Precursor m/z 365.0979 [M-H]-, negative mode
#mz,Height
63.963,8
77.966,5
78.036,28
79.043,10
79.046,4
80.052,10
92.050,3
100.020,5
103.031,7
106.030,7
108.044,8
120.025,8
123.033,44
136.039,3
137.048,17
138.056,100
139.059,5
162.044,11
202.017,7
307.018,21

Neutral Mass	366.1050
Formula	C17H19FN2O4S
Precursor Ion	C17H18FN2O4S-
Fragments	202.017 C7H8NO4S-, 138.056 C7H8NO2-, 137.048 C7H7NO2-, 120.025 C7H3FN-, 108.044 C6H6NO-, 106.030 C6H4NO-, 100.020 C7H2N-, 63.963 O2S-
Smiles	c1(C(=O)OC)cc(S(=O)(=O)NC2(c3ccc(F)cc3)CCC2)cn1C
Name	methyl 4-{[1-(4-fluorophenyl)cyclobutyl]sulfamoyl}-1-methyl-1H-pyrrole-2-carboxylate
Instrument	Bruker timsTOF Pro 2
Collision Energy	60 eV
Ccs	180.1
